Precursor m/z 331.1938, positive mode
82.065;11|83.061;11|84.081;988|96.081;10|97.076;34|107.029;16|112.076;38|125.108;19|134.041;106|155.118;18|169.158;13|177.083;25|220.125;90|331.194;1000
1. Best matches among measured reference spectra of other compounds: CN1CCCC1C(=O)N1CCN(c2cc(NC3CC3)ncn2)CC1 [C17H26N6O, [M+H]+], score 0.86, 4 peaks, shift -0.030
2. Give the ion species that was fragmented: [M+H]+
3. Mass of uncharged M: 330.1856
4. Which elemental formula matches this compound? C18H23FN4O
5. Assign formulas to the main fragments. 220.125 C12H15FN3+, 134.041 C8H5FN+, 84.081 C5H10N+
6. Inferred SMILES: c1c(CN2CCN(C3CCCCNC3=O)CC2)ccc(C#N)c1F
7. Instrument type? Bruker timsTOF Pro 2
8. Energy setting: 20/40/60 eV combined
9. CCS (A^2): 185.6
